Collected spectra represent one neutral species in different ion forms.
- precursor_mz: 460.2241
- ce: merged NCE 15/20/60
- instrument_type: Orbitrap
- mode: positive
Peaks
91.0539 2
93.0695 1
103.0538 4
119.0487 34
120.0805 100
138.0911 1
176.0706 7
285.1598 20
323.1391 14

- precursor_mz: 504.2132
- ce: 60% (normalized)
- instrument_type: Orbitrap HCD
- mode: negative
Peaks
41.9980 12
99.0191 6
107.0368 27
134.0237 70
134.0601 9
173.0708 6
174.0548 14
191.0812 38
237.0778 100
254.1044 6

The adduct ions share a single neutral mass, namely 459.2168 from 460.2241 as [M+H]+, 459.2150 from 504.2132 as [M+HCOO]-.
Provide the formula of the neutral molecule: C27H29N3O4. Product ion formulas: from the [M+H]+ precursor, 323.1391 C19H19N2O3+, 285.1598 C17H21N2O2+, 176.0706 C10H10NO2+, 120.0805 C8H10N+, 119.0487 C8H7O+. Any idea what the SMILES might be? CCOc1ccc(NC(=O)C(Cc2ccccc2)NC(=O)CNC(=O)c2ccc(C)cc2)cc1.
